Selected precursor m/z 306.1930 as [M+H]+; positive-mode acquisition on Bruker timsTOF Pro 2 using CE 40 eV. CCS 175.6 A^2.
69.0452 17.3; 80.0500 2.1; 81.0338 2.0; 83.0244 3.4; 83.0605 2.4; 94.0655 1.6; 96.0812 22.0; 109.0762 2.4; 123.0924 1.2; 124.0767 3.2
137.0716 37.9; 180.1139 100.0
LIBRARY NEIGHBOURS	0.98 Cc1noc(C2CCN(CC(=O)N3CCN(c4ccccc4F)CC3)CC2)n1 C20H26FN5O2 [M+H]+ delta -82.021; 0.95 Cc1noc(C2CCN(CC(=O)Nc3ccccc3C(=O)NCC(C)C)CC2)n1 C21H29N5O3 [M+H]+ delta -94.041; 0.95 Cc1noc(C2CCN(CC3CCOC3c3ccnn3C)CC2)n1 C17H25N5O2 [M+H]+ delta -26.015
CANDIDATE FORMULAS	C15H23N5O2 (+1.8 ppm), C13H28N3O3P (-3.6 ppm), C10H24ClN9 (+4.6 ppm), C10H23F4N5O (+6.1 ppm), C12H27N5O2S (-9.2 ppm); 10 CHNOPSFCl formulas within 10 ppm
FORMULA	C15H23N5O2
SMILES	Cc1noc(C2CCN(Cc3nc(C(C)(C)C)no3)CC2)n1
NAME	1-[(3-tert-butyl-1,2,4-oxadiazol-5-yl)methyl]-4-(3-methyl-1,2,4-oxadiazol-5-yl)piperidine
